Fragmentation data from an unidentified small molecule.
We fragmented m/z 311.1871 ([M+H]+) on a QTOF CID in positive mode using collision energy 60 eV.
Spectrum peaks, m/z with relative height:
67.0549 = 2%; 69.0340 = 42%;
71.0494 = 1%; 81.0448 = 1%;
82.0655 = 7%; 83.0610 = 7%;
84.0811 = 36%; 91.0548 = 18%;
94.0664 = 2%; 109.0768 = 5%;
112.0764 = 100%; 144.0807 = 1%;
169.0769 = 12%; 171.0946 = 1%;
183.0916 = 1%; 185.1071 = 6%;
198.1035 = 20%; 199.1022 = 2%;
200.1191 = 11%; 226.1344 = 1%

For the [M+H]+ case the neutral comes to 311.1871 - 1.0073 = 310.1798 Da.
For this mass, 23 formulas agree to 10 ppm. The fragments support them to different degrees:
C18H22N4O +1.5 ppm, 100%
C8H20F2N10O +2.8 ppm, 93%
C16H27N2O2P -3.8 ppm, 93%
C11H19FN10 +6.5 ppm, 95%
Top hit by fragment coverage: C18H22N4O [+1.5 ppm, RDBE 10]
Identify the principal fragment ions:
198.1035 C12H12N3+, loss of C6H11NO
112.0764 C6H10NO+, loss of C12H13N3
91.0548 C7H7+, loss of C11H16N4O; benzyl/tropylium
84.0811 C5H10N+, loss of C13H13N3O
69.0340 C4H5O+, loss of C14H18N4
Explained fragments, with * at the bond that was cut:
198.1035 *N(C)c1ccnc(Cc2ccccc2)n1
112.0764 *CCN1CCCC1=O
91.0548 *Cc1ccccc1
69.0340 *CCCC(*)=O
Correct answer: CN(CCN1CCCC1=O)c1ccnc(Cc2ccccc2)n1 with formula C18H22N4O
